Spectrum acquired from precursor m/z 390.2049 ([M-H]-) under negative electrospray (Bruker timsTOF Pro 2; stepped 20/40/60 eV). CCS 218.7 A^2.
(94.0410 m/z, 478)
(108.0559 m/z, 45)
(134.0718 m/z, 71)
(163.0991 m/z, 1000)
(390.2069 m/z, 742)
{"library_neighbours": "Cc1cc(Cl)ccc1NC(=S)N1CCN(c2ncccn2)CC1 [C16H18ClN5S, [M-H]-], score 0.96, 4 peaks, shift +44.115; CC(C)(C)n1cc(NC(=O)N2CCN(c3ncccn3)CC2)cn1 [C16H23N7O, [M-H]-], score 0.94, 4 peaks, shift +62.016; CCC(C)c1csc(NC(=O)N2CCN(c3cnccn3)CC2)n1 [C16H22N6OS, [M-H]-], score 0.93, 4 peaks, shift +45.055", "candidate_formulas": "C21H25N7O (+0.3 ppm), C11H31FN7O5P (+3.4 ppm), C23H34ClNS (+5.4 ppm); 57 CHNOPSFCl formulas within 10 ppm", "formula": "C21H25N7O", "name": "N-[5-ethyl-1-(3-methylphenyl)-1H-pyrazol-4-yl]-4-(pyrazin-2-yl)piperazine-1-carboxamide", "smiles": "c1c(C)cccc1-n1ncc(NC(=O)N2CCN(c3cnccn3)CC2)c1CC"}
